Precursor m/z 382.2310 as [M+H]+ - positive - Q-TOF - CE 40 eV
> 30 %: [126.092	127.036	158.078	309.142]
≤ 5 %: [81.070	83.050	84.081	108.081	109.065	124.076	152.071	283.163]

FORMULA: C20H29F2N3O2
NAME: 3-({[(2,6-difluorophenyl)methyl](methyl)carbamoyl}methyl)-N-(2-methylpropyl)piperidine-1-carboxamide
SMILES: CC(C)CNC(=O)N1CCCC(CC(=O)N(C)Cc2c(F)cccc2F)C1
